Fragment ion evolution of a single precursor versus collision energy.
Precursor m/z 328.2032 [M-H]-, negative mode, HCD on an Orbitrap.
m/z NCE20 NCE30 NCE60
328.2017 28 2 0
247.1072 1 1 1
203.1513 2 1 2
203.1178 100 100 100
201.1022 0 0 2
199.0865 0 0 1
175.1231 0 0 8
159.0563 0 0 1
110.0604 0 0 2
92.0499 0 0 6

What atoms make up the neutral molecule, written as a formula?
C19H27N3O2
Structure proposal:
O=C(Nc1cccc(C(=O)N2CCCCC2)c1)NC1CCCCC1
